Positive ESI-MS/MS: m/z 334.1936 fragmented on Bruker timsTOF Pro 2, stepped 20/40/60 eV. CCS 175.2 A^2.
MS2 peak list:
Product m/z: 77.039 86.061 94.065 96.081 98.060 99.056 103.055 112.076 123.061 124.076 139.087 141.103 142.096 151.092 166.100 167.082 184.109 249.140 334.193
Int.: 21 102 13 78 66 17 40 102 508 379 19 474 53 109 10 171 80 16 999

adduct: [M+H]+
neutral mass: 333.1853
fragments: 167.082 C8H11N2O2+, 141.103 C7H13N2O+, 123.061 C8H8F+
formula: C18H24FN3O2
smiles: Cc1cc(F)ccc1CC(C)NC(=O)N1CC(N2CCCC2=O)C1
